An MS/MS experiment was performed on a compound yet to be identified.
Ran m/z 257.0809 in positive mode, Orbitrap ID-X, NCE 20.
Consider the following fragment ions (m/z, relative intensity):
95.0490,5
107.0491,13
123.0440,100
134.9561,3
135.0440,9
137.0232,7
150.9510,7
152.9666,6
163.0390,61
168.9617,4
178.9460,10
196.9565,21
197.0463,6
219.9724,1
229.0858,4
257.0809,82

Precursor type [M+H]+; M(neutral) = 257.0809 - 1.0073 = 256.0736 Da.
Candidates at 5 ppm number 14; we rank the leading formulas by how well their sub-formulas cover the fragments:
C6H14FN4O4P -0.2 ppm, 77%
C15H12O4 +0.3 ppm, 77%
C12H13FO5 -4.2 ppm, 76%
C9H13N4O3P +4.3 ppm, 76%
Tied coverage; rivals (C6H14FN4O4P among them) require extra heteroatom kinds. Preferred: C15H12O4, +0.3 ppm, RDBE 10.
Given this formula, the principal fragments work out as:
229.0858 C14H13O3+, loss of carbon monoxide (CO)
163.0390 C9H7O3+, loss of C6H6O
137.0232 C7H5O3+, loss of C8H8O
135.0440 C8H7O2+, loss of C7H6O2
123.0440 C7H7O2+, loss of C8H6O2
107.0491 C7H7O+, loss of C8H6O3
95.0490 C6H7O+, loss of C9H6O3
Fragments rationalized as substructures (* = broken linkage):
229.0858 *c1ccc(O)cc1OCC(*)c1ccc(O)cc1
163.0390 *C1COc2cc(O)ccc2C1=O
137.0232 *Oc1cc(O)ccc1C(*)=O
123.0440 *COc1cc(O)ccc1*
Class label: Phenylpropanoids and polyketides > Isoflavonoids > Isoflavans
The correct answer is s-dihydrodaidzein, C15H12O4, SMILES O=C1c2ccc(O)cc2OCC1c1ccc(O)cc1.
